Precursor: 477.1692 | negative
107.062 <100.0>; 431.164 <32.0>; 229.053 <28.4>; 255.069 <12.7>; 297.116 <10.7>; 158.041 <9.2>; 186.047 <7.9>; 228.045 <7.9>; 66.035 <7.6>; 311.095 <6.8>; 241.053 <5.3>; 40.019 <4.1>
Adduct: [M+HCOO]-
Candidate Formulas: C23H21FN6O2 (0.0 ppm), C13H28N4O12 (+1.4 ppm), C17H31F2O8P (-3.4 ppm); 94 CHNOPSFCl formulas within 5 ppm
Formula: C23H21FN6O2
Rdbe: 16
Groups: amide; benzene ring; pyridine; piperidine; pyrimidine; aryl fluoride
Smiles: Cc1cccc(NC(=O)C2CCCN(c3ncnc4onc(-c5ccc(F)cc5)c34)C2)n1
Instrument: Orbitrap ID-X, MSn scans merged into one pseudo-MS2
Collision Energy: stepped or merged NCE 15/20/40/60
